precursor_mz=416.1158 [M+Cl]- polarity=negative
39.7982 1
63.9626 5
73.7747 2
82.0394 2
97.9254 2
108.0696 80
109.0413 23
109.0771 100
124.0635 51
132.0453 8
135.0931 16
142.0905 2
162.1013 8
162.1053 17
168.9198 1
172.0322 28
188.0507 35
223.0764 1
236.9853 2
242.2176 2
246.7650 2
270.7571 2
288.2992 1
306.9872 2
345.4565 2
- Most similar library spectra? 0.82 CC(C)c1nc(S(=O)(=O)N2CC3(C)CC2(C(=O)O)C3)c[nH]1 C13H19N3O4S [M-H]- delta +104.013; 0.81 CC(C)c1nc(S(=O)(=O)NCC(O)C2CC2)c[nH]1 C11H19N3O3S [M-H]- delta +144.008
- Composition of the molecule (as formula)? C16H23N5O4S
- What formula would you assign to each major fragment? 135.0931 C8H11N2-, 132.0453 C8H6NO-, 109.0771 C6H9N2-, 109.0413 C5H5N2O-, 108.0696 C6H8N2-
- List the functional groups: sulfonamide; imidazole
- Annotated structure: c1(C2CCC(CNS(=O)(=O)c3c[nH]c(C(C)C)n3)O2)nc(C2CC2)no1
- Instrument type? Bruker timsTOF Pro 2
- Which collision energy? 60 eV
- Collision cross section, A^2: 277.4
